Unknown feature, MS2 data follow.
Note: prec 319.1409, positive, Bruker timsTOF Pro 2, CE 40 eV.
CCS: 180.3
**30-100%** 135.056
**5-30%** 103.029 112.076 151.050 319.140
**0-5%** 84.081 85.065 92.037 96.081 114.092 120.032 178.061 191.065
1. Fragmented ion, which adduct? [M+H]+
2. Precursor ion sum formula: C15H19N4O4+
3. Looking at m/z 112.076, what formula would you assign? C6H10NO+
4. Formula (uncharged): C15H18N4O4
5. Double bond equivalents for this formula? 9
6. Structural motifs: lactam; alcohol; methoxy; pyridine
7. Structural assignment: COc1cc(-c2noc(CN3CCCCC(O)C3=O)n2)ccn1
